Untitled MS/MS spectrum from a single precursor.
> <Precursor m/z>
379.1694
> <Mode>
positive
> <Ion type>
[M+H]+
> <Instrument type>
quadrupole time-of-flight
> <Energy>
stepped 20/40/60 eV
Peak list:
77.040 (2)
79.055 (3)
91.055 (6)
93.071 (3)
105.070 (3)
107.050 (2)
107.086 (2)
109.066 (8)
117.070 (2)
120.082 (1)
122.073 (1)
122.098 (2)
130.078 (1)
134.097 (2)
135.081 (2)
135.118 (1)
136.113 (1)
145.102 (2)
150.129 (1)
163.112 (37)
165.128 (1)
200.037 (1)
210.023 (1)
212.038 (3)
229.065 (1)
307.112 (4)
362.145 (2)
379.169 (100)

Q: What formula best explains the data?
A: C19H26N2O4S
Q: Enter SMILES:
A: CCc1ccc(C2CCCCN2CCOc2ccc(S(N)(=O)=O)cc2)o1
